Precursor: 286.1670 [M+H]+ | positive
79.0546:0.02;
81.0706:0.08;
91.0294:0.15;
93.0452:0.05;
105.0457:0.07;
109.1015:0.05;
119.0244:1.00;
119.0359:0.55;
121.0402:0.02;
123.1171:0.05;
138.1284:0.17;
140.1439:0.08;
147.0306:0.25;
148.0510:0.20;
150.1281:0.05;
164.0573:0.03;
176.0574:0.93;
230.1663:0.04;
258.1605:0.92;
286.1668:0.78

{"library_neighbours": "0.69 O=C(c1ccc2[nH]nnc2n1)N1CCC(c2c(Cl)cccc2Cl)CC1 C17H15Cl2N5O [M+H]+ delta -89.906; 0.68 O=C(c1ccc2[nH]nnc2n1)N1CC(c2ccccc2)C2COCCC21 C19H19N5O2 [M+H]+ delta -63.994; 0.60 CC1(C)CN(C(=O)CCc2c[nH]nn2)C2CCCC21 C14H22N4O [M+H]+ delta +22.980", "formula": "C15H19N5O", "precursor_ion": "C15H20N5O+", "smiles": "CC1(C)CN(C(=O)c2ccc3[nH]nnc3n2)C2CCCC21", "name": "3,3-dimethyl-1-{1H-[1,2,3]triazolo[4,5-b]pyridine-5-carbonyl}-octahydrocyclopenta[b]pyrrole", "instrument": "Bruker timsTOF Pro 2", "collision_energy": "20/40/60 eV combined", "ccs": "168.0"}
